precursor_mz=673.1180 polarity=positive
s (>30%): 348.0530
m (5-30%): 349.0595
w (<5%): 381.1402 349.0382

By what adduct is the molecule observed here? [2M+Na]+. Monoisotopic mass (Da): 325.0633. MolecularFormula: C15H11N5O2S. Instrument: Bruker timsTOF Pro 2. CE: 20 eV. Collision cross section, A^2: 262.1.
